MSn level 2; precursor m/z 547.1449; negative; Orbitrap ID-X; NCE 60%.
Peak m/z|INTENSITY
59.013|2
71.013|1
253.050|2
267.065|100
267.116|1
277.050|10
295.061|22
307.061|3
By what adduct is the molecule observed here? [M-H]-. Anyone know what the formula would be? C26H28O13. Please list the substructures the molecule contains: phenol, alcohol, glycoside, benzene ring. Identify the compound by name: Puerarin 6''-O-xyloside. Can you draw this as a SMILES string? O=c1c(-c2ccc(O)cc2)coc2c(C3OC(COC4OCC(O)C(O)C4O)C(O)C(O)C3O)c(O)ccc12. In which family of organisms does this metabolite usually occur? Fabaceae.
